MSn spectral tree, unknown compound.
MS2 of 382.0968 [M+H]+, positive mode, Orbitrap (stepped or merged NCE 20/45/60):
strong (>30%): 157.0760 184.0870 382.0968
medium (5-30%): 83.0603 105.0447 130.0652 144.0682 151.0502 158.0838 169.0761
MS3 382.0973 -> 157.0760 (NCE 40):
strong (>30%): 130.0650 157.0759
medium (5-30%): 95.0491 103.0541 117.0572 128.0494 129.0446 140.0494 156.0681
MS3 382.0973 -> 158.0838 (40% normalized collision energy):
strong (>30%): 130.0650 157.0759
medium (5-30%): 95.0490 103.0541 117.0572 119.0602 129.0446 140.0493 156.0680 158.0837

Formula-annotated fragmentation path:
C18H16N5O3S+ -(C8H7N3O3S)-> C10H9N2+
C18H16N5O3S+ -(C8H6N3O3S)-> C10H10N2+
{"formula": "C18H15N5O3S", "smiles": "O=c1[nH]c2ccc(S(=O)(=O)N3Cc4cnn(-c5ccccc5)c4C3)cc2[nH]1"}
